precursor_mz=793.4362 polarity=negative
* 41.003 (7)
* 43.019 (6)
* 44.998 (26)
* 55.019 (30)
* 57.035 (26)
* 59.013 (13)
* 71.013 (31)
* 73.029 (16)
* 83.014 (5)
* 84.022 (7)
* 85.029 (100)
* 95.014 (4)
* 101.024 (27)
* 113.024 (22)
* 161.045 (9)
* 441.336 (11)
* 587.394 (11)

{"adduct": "[M-H]-", "formula": "C42H66O14", "fragments": "113.024 C5H5O3-; 101.024 C4H5O3-; 85.029 C4H5O2-; 73.029 C3H5O2-; 71.013 C3H3O2-; 57.035 C3H5O-; 55.019 C3H3O-; 44.998 CHO2-", "diagnostic_ions": "113.024 = hexuronic-acid or hexose ring fragment; 59.013 = acetate or sugar cross-ring ion", "smiles": "CC1CCC2(C(=O)O)CCC3(C(=O)O)C(=CCC4C5(C)CCC(OC6OC(C)C(O)C(OC7OC(CO)C(O)C(O)C7O)C6O)C(C)(C)C5CCC43C)C2C1C", "name": "Quinovic acid glycoside 2", "main_genus": "Uncaria", "instrument": "Orbitrap ID-X, MSn scans merged into one pseudo-MS2", "collision_energy": "NCE 20/30/40/45/60 merged"}
